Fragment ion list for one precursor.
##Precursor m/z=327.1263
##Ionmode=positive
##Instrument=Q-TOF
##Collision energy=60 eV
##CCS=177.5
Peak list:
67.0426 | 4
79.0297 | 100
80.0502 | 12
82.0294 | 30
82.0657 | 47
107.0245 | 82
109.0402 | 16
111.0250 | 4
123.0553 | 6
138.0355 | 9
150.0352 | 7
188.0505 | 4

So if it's [M+H]+, the molecule itself is 327.1263 - 1.0073 = 326.1190 Da.
Of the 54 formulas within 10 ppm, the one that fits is C17H15FN4O2 (+3.4 ppm, RDBE 12).
Explaining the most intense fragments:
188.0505 C11H7FNO+, loss of C6H9N3O
150.0352 C8H5FNO+, loss of C9H11N3O
138.0355 C7H5FNO+, loss of C10H11N3O
107.0245 C5H3N2O+, loss of C12H13FN2O
82.0657 C5H8N+, loss of C12H8FN3O2
67.0426 C4H5N+, loss of C13H11FN3O2
The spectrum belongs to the C17H15FN4O2 compound O=C(c1cncnc1)N1CCC(c2noc3cc(F)ccc23)CC1.
